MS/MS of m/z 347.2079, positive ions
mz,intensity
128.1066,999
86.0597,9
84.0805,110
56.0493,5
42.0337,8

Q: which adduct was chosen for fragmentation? [M+H]+
Neutral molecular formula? C18H26N4O3
Major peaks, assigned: 128.1066 C7H14NO+; 84.0805 C5H10N+
Which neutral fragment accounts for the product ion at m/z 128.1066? C11H13N3O2
Q: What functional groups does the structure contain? amide, tertiary amine, pyridine, piperazine, morpholine
Propose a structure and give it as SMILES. CC(C)(C(=O)N1CCN(C(=O)c2ccccn2)CC1)N1CCOCC1
Instrument: Orbitrap ID-X
CE: NCE 60
